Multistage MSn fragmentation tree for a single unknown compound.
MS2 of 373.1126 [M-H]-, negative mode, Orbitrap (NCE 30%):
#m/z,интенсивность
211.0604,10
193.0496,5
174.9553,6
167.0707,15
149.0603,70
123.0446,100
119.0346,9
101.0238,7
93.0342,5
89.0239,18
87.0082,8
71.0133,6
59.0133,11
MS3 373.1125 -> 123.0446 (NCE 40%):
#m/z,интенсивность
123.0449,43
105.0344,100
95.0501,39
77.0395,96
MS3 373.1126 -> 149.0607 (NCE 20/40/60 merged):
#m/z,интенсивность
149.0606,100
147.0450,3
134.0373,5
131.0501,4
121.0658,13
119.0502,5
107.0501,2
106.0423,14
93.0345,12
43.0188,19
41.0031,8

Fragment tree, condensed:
C16H21O10- -(C9H14O8)-> C7H7O2-
C16H21O10- -(C7H12O8)-> C9H9O2-
FORMULA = C16H22O10
CLASS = Prenol lipids / Terpene glycosides
NAME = Geniposidic acid
SMILES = O=C(O)C1=COC(OC2OC(CO)C(O)C(O)C2O)C2C(CO)=CCC12
REPORTED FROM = Eucommia ulmoides, Gardenia jasminoides, Galium mollugo, Cistanche tubulosa and 45 more
